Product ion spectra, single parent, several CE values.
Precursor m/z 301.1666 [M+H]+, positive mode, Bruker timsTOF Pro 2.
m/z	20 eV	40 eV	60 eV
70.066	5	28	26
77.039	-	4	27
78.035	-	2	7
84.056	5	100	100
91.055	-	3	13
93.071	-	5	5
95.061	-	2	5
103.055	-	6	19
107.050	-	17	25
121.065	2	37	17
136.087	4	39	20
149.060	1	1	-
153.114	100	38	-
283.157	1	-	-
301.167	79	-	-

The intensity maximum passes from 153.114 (C7H13N4+) at low energy to 84.056 (C3H6N3+) at high energy.
- Annotate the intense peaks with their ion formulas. 153.114 C7H13N4+, 136.087 C7H10N3+, 121.065 C8H9O+, 107.050 C7H7O+, 103.055 C8H7+, 91.055 C7H7+, 84.056 C3H6N3+, 77.039 C6H5+
- Determine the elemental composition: C16H20N4O2
- Which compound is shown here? 3-(3-hydroxyphenyl)-1-[(2S)-2-(5-methyl-1H-1,2,4-triazol-3-yl)pyrrolidin-1-yl]propan-1-one
- What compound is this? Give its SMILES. Cc1nc(C2CCCN2C(=O)CCc2cccc(O)c2)n[nH]1
